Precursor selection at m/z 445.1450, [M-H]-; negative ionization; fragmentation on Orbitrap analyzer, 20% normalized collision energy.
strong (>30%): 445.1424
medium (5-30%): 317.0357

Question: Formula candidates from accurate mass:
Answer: C22H24ClFN4O3 (+0.4 ppm), C17H21F3N6O5 (-0.6 ppm), C15H32ClN4O5PS (+0.7 ppm), C20H20F2N6O4 (+1.9 ppm), C20H28FO8P (+3.8 ppm); 128 CHNOPSFCl formulas within 5 ppm
Question: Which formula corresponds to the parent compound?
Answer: C22H24ClFN4O3
Question: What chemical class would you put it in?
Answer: Benzodiazines
Question: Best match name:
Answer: Gefitinib
Question: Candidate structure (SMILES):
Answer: COc1cc2ncnc(Nc3ccc(F)c(Cl)c3)c2cc1OCCCN1CCOCC1
